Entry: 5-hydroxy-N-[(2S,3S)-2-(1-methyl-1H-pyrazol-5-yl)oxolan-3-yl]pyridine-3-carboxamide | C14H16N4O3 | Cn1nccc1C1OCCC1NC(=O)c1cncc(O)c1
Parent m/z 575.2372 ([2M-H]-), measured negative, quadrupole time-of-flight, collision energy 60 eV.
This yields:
mz,intensity,formula
287.1146,100,C14H15N4O3-
257.1056,3,C13H13N4O2-
137.0349,4,C6H5N2O2-
94.0291,8,C5H4NO-
Collision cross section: 223.1
